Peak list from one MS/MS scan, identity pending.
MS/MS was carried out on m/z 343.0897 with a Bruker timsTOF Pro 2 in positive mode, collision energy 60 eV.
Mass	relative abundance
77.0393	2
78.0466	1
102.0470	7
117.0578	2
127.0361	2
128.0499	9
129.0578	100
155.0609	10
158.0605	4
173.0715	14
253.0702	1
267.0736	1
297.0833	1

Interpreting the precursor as [M+H]+ gives M = 343.0897 - 1.0073, i.e. 342.0824 Da.
Formula: C18H12F2N2O3, +2.4 ppm, RDBE 13 (one of 103 candidates at 10 ppm).
Here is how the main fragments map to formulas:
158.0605 C10H8NO+, loss of C8H5F2NO2
155.0609 C10H7N2+, loss of C8H6F2O3
129.0578 C9H7N+, loss of C9H6F2NO3
128.0499 C9H6N+, loss of C9H7F2NO3
Matched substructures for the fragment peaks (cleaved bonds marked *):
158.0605 *C(=O)c1ccc2ncccc2c1
129.0578 *c1ccc2ncccc2c1
128.0499 *c1ccc2ncccc2c1
The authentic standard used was 2-(3,4-difluorophenyl)-2-[(quinolin-6-yl)formamido]acetic acid, C18H12F2N2O3, SMILES O=C(NC(C(=O)O)c1ccc(F)c(F)c1)c1ccc2ncccc2c1.
